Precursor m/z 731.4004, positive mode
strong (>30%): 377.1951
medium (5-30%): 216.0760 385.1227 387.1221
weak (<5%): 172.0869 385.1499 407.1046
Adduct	[2M+Na]+
Neutral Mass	354.2056
Formula	C20H26N4O2
Smiles	Cc1cc(C)c2c(c1)CCN(C(=O)Nc1ccnn1CC1CCOC1)C2
Instrument	Bruker timsTOF Pro 2
Collision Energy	60 eV
Ccs	268.9
